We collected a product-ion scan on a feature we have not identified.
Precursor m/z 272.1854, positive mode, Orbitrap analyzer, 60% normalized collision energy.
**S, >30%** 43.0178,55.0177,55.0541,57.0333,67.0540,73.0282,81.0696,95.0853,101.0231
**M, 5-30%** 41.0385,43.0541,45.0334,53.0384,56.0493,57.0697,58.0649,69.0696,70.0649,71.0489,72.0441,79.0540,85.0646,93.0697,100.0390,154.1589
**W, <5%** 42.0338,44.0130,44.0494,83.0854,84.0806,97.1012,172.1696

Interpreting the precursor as [M+H]+ gives M = 272.1854 - 1.0073, i.e. 271.1781 Da.
Formula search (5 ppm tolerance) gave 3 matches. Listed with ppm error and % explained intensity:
C14H25NO4 -0.9 ppm, 100%
C15H26FNS +4.1 ppm, 58%
C7H22FN7O3 +4.8 ppm, 7%
Fragment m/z 73.0282 (C3H5O2+) is derivable from C14H25NO4 only; C15H26FNS lacks the atoms for it.
Result: C14H25NO4 explains the most MS/MS signal at -0.9 ppm, RDBE 3.
Proposed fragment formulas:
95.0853 C7H11+, loss of C7H15NO4
81.0696 C6H9+, loss of C8H17NO4
73.0282 C3H5O2+, loss of C11H21NO2
67.0540 C5H7+, loss of C9H19NO4
57.0333 C3H5O+, loss of C11H21NO3
55.0541 C4H7+, loss of C10H19NO4
55.0177 C3H3O+, loss of C11H23NO3
Fragment-to-structure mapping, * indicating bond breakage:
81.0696 *CCCCCC*
73.0282 *CCC(=O)O
55.0541 *CCCC
Into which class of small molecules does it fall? Fatty amides
Matched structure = 4-oxo-4-(3-oxodecan-2-ylamino)butanoic acid, C14H25NO4, CCCCCCCC(=O)C(C)NC(=O)CCC(=O)O
